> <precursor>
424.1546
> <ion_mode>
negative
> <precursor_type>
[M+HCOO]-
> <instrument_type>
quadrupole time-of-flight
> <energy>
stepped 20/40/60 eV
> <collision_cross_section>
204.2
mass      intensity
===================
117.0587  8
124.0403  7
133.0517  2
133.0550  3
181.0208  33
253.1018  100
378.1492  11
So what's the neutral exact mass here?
379.1566
Formula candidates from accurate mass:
C18H25N3O4S (-0.5 ppm), C18H22F5NO2 (-1.8 ppm), C13H28F2NO7P (-2.0 ppm), C13H22F5N3O4 (+8.8 ppm); 81 CHNOPSFCl formulas within 10 ppm
State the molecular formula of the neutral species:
C18H25N3O4S
Structure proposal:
CCN(CC)S(=O)(=O)c1ccc2c(c1)CCN2C(=O)CC1CCC(=O)N1
Best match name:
N,N-diethyl-1-[2-(5-oxopyrrolidin-2-yl)acetyl]-2,3-dihydro-1H-indole-5-sulfonamide
